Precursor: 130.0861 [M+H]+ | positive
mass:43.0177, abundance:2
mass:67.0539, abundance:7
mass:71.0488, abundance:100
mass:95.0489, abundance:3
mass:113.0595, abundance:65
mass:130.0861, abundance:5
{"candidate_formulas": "C6H11NO2 (-1.2 ppm)", "formula": "C6H11NO2", "class": "Carboxylic acids and derivatives / Amino acids, peptides, and analogues", "groups": "carboxylic acid; primary amine", "smiles": "C=CC(N)CCC(=O)O", "name": "vigabatrin", "instrument": "Orbitrap ID-X", "collision_energy": "NCE 15%"}
